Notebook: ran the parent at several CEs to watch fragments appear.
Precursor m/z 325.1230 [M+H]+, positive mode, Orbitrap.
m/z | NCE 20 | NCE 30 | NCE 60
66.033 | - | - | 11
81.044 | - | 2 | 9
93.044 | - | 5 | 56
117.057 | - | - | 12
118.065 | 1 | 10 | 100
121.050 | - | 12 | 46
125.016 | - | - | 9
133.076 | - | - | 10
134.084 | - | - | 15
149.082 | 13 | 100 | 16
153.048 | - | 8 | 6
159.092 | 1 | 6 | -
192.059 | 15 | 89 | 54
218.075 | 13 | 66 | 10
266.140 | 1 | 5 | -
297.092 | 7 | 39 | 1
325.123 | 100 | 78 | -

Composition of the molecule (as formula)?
C16H16N6S
Annotated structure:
n1(CC)nc(C)cc1-c1nn2c(-c3ccc(C)cc3)nnc2s1
